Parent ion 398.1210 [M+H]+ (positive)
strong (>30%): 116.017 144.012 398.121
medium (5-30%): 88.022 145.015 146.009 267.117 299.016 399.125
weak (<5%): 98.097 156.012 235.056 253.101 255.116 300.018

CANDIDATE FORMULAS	C17H23N3O4S2 (+1.8 ppm), C15H20N5O6P (-3.5 ppm), C13H23N3O9S (-4.5 ppm), C19H24ClNO4S (+5.7 ppm), C15H14F3N7O3 (+6.8 ppm); 158 CHNOPSFCl formulas within 10 ppm
FORMULA	C17H23N3O4S2
SMILES	CC1CCN(S(=O)(=O)c2ccc(NC(=O)CN3CSCC3=O)cc2)CC1
INSTRUMENT	Bruker timsTOF Pro 2
COLLISION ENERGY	20 eV
CCS	198.6
